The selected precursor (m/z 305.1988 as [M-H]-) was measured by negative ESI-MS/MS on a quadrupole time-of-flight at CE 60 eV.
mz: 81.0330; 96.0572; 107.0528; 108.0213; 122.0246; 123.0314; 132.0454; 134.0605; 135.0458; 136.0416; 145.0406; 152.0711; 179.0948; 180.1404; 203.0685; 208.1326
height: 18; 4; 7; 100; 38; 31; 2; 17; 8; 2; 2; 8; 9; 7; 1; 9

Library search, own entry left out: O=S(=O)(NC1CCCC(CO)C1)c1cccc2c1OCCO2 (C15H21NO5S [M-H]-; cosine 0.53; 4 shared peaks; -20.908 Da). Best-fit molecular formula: C16H26N4O2. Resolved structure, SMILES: Cn1cc(NC(=O)C2(CC(=O)NC(C)(C)C)CCCC2)cn1.
